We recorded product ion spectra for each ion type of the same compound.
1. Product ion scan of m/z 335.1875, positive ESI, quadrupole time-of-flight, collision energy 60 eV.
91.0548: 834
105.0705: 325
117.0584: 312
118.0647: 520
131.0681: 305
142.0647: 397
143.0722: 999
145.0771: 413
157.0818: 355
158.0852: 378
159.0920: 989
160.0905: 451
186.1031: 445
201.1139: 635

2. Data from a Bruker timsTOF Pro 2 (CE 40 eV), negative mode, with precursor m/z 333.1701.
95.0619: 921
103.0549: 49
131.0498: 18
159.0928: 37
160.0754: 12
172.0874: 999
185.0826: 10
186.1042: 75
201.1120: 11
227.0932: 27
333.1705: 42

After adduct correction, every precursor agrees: 334.1802 from 335.1875 as [M+H]+; 334.1774 from 333.1701 as [M-H]-.
Question: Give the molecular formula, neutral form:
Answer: C20H22N4O
Question: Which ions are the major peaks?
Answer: from the [M-H]- precursor, 186.1042 C11H12N3-, 172.0874 C10H10N3-, 103.0549 C8H7-, 95.0619 C5H7N2-
Question: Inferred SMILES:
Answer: C(NC(=O)CCc1ccccc1)c1ccc(-n2nc(C)cc2C)nc1
Question: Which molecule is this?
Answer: N-{[6-(3,5-dimethyl-1H-pyrazol-1-yl)pyridin-3-yl]methyl}-3-phenylpropanamide
